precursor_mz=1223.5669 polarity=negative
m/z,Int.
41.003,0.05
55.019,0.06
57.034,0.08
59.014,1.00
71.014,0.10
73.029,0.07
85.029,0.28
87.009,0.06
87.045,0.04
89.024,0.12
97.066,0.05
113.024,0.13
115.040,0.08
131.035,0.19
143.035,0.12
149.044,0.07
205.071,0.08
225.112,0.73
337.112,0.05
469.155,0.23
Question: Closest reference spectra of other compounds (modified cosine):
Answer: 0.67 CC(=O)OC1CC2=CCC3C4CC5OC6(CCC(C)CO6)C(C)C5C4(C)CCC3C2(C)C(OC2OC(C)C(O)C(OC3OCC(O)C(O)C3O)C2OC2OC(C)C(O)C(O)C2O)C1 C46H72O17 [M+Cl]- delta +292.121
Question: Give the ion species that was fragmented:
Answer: [M-H]-
Question: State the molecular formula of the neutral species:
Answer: C57H92O28
Question: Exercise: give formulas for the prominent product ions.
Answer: 469.155 C18H29O14-, 131.035 C5H7O4-, 113.024 C5H5O3-, 85.029 C4H5O2-, 59.014 C2H3O2-
Question: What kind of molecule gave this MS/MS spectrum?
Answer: Terpene glycosides
Question: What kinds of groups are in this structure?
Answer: ester, alcohol, glycoside
Question: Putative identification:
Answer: Butyroside B
Question: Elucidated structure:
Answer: CC1OC(OC2C(OC(=O)C34CCC(C)(C)CC3C3=CCC5C6(C)CC(O)C(OC7OC(CO)C(O)C(O)C7O)C(C)(CO)C6C(O)CC5(C)C3(C)CC4O)OCC(O)C2O)C(O)C(O)C1OC1OCC(O)C(OC2OCC(O)(CO)C2O)C1O
Question: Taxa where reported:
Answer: Diploknema butyracea
Question: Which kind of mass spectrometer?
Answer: Orbitrap ID-X, MSn scans merged into one pseudo-MS2
Question: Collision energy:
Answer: NCE 20/30/40/60 merged
